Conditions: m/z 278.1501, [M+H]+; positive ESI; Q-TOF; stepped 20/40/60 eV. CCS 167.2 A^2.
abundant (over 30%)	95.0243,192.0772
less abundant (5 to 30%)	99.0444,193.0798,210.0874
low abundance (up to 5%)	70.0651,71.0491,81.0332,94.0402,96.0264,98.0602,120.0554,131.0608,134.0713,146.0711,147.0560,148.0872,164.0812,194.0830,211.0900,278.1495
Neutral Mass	277.1426
Precursor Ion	C14H20N3O3+
Fragments	210.0874 C9H12N3O3+; 192.0772 C9H10N3O2+; 99.0444 C5H7O2+; 95.0243 C4H3N2O+; 94.0402 C4H4N3+
Formula	C14H19N3O3
Rdbe	7
Groups	carboxylic acid; amide; pyrazole
Smiles	C1(C(=O)O)CC(NC(=O)c2ccnn2C2CCCC2)C1
